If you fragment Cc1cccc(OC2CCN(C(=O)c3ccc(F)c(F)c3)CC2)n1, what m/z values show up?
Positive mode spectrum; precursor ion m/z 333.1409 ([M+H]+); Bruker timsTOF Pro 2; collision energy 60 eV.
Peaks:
#1 92.0502 22
#2 110.0609 13
#3 113.0206 90 = C6H3F2+
#4 141.0156 100 = C7H3F2O+
Ion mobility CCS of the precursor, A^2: 172.9
